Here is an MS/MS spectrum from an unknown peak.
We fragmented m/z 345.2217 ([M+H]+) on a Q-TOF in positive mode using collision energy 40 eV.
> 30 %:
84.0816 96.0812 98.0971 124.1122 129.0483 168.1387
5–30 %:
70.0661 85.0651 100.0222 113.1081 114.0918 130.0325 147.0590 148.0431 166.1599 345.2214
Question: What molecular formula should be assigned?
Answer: C17H32N2O3S
Question: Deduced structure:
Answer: C=CCC(C)C(C)NC1CCN(S(=O)(=O)C2CCOCC2)CC1
